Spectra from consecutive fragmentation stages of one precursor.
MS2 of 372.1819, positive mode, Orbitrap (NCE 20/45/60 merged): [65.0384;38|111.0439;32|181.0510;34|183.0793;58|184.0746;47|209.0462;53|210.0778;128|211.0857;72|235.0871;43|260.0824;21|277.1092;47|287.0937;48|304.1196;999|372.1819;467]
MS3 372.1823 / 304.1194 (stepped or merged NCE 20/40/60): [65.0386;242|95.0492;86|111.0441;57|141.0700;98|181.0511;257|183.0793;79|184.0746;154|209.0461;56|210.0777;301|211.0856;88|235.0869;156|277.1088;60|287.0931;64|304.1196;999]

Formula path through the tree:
C22H22N5O+, minus C5H8 gives C17H14N5O+
ADDUCT: [M+H]+
FORMULA: C22H21N5O
SMILES: c12c(N)ncnc1n(C1CCCC1)nc2-c1ccc(Oc2ccccc2)cc1
